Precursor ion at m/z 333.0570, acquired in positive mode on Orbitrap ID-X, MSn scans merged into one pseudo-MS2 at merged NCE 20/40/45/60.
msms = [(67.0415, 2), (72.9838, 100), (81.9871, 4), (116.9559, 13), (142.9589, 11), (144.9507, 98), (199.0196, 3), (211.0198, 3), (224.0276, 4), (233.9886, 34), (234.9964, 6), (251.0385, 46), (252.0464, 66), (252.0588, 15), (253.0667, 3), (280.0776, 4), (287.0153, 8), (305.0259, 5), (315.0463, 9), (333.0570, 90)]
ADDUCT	[M+H]+
FORMULA	C15H13ClN4OS
NEUTRAL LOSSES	H2O (water) to 315.0463; C2H4 (ethylene) to 305.0259
SMILES	O=C(Nc1cccn2c(C3CCC3)nnc12)c1ccc(Cl)s1
NAME	5-CHLORO-N-{3-CYCLOBUTYL-[1,2,4]TRIAZOLO[4,3-A]PYRIDIN-8-YL}THIOPHENE-2-CARBOXAMIDE
